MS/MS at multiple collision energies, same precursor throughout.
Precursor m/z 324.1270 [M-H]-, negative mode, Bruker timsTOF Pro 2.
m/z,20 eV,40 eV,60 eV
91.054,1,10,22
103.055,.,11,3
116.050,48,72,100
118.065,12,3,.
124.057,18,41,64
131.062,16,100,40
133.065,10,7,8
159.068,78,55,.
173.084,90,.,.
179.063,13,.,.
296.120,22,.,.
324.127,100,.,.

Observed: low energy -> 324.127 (C17H15FN5O-) base peak; high energy -> 116.050 (C8H6N-) base peak.
FRAGMENTS: 173.084 C9H9N4-, 159.068 C8H7N4-, 124.057 C7H7FN-, 118.065 C8H8N-, 116.050 C8H6N-, 91.054 C7H7-
FORMULA: C17H16FN5O
SMILES: Cc1ccc(NC(=O)Cn2nnc(-c3ccccc3C)n2)cc1F
